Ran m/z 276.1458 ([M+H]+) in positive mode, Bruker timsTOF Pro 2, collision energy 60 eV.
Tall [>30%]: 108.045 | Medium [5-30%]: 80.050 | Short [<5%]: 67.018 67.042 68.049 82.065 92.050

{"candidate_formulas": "C13H17N5O2 (+1.1 ppm), C13H25NOS2 (+2.8 ppm), C10H18FN5O3 (-3.1 ppm), C11H22N3O3P (-4.9 ppm), C12H22ClN3O2 (-5.6 ppm); 12 CHNOPSFCl formulas within 10 ppm", "formula": "C13H17N5O2", "fragments": "108.045 C6H6NO+; 80.050 C5H6N+; 67.018 C4H3O+", "smiles": "COC1CN(C(=O)c2cc[nH]c2C)CC1c1c[nH]nn1"}
